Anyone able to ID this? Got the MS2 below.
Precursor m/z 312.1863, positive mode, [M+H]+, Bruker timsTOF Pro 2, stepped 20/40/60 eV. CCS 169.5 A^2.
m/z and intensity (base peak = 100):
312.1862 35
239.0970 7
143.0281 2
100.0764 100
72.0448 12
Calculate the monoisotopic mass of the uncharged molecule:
311.1780
Precursor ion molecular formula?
C14H26N5OS+
Formula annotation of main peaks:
239.0970 C10H15N4OS+, 100.0764 C5H10NO+, 72.0448 C3H6NO+
Which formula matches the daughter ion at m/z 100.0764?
C5H10NO+
Parent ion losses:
C4H11N (diethylamine) to 239.0970
Assigned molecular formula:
C14H25N5OS
From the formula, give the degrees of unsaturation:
5
Functional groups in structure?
aniline nitrogen; urea; piperazine
Which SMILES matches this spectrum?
CCN(CC)C(=O)N1CCN(c2nc(C(C)C)ns2)CC1
Assigned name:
N,N-diethyl-4-[3-(propan-2-yl)-1,2,4-thiadiazol-5-yl]piperazine-1-carboxamide
